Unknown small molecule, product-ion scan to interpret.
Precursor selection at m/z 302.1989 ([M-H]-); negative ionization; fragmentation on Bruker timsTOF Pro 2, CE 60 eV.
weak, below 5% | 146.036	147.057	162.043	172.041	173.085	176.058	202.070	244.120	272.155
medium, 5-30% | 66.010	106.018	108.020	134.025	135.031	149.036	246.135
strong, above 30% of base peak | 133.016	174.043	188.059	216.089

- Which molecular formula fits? C16H25N5O
- Elucidated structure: CCC1CCCN(c2nc3c(cnn3C(C)(C)C)c(=O)[nH]2)C1
